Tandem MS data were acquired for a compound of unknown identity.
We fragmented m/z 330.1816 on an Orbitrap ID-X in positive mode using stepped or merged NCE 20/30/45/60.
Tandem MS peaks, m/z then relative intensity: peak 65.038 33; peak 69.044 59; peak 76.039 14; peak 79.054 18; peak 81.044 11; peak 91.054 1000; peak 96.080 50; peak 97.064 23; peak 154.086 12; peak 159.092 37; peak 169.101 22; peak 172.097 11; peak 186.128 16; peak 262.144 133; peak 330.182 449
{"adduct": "[M+H]+", "formula": "C18H23N3O3", "smiles": "O=C(COCc1ccccc1)NC1CC(Cn2ccnc2)CC1O"}
